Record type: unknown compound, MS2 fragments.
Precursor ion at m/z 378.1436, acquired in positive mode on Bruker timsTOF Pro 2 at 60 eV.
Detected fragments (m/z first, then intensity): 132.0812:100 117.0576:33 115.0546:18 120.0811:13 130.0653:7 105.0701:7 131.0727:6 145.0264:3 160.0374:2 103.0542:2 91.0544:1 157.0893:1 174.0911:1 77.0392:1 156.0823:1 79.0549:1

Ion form [M+H]+; neutral M computed as 378.1436 - 1.0073 = 377.1363.
Exam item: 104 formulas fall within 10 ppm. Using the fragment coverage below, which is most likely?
C16H19F4N3O3 +0.2 ppm, 100%
C15H20N7O3P -0.5 ppm, 100%
C14H16FN9O3 +0.8 ppm, 100%
C19H18F3N3O2 +3.2 ppm, 100%
C21H19N3O4 -3.3 ppm, 100%
In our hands C19H18F3N3O2 and C21H19N3O4 covered the product ions equally; we went with C19H18F3N3O2 (+3.2 ppm, RDBE 11).
The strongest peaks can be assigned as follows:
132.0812 C9H10N+, loss of C10H9F3N2O2
130.0653 C9H8N+, loss of C10H11F3N2O2
120.0811 C8H10N+, loss of C11H9F3N2O2
117.0576 C8H7N+, loss of C11H12F3N2O2
115.0546 C9H7+, loss of C10H12F3N3O2
Compound: CC(=O)Nc1cccc2c1CCN(C(=O)Nc1ccc(C(F)(F)F)cc1)C2; Formula: C19H18F3N3O2
